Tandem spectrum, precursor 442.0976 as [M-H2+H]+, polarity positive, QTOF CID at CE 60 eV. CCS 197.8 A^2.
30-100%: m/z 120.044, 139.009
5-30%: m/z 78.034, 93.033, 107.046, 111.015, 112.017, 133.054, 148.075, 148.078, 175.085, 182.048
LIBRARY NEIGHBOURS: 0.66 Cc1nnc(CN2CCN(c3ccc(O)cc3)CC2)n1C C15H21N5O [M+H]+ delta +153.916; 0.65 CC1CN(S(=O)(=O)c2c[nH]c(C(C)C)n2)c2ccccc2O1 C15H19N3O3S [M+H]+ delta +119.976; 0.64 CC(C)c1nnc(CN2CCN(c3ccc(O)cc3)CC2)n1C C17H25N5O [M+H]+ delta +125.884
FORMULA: C22H22ClN3O3S
FRAGMENTS: 120.044 C7H6NO+, 111.015 C5H5NS+, 93.033 C6H5O+
GROUPS: amide; phenol; aniline nitrogen; benzene ring; piperazine; thiazole; aryl chloride
SMILES: c1cc(N2CCN(C(=O)c3sc(COc4ccc(Cl)cc4)nc3C)CC2)ccc1O
